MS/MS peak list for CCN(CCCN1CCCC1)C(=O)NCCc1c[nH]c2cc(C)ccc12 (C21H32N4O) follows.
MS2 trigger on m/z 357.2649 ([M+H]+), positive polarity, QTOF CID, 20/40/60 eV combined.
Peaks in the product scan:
strong (>30%): 84.081 [C5H10N+] 112.112 [C7H14N+] 157.170 [C9H21N2+] 158.097 [C11H12N+] 357.266 [C21H33N4O+]
medium (5-30%): 86.096 [C5H12N+] 110.097 [C7H12N+] 129.103 [C6H13N2O+] 141.103 [C7H13N2O+] 143.074 [C10H9N+] 286.191 [C17H24N3O+]
weak (<5%): 101.071 [C4H9N2O+]
Collision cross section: 184.3
